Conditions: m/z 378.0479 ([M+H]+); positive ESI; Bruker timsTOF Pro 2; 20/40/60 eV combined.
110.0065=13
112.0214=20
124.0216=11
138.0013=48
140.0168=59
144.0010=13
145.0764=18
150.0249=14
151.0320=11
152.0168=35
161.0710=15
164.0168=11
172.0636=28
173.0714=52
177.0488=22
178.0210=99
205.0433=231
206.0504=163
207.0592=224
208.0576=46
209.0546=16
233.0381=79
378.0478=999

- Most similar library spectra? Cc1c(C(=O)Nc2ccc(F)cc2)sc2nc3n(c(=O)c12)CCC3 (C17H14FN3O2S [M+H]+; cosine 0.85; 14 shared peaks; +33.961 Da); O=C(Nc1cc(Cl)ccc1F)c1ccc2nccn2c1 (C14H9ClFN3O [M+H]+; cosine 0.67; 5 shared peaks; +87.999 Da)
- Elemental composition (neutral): C17H13ClFN3O2S
- Rings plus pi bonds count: 12
- In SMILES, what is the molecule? Cc1c(C(=O)Nc2ccc(F)c(Cl)c2)sc2nc3n(c(=O)c12)CCC3
